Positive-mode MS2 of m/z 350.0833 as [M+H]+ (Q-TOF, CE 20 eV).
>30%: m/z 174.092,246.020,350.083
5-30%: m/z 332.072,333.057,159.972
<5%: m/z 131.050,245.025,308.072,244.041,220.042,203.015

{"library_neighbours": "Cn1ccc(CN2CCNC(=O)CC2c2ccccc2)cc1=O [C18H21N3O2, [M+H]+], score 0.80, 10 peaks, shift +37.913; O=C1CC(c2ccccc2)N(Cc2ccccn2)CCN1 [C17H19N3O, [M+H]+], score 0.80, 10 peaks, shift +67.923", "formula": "C17H17Cl2N3O", "fragments": "333.057 C17H15Cl2N2O+; 332.072 C17H16Cl2N3+; 308.072 C15H16Cl2N3+; 246.020 C9H10Cl2N3O+; 245.025 C10H11Cl2N2O+; 174.092 C11H12NO+; 159.972 C6H4Cl2N+; 131.050 C9H7O+", "name": "1-[(3,5-dichloropyridin-2-yl)methyl]-7-phenyl-1,4-diazepan-5-one", "smiles": "O=C1CC(c2ccccc2)N(Cc2ncc(Cl)cc2Cl)CCN1"}
